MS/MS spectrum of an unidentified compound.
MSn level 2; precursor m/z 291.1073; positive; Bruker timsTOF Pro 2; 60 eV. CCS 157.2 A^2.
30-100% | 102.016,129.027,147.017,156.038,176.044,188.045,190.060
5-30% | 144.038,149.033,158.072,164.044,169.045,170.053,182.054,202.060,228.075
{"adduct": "[M+H]+", "formula": "C11H13F3N4O2", "smiles": "N1(c2nccc(C(F)(F)F)n2)CCCC(O)(C(N)=O)C1"}
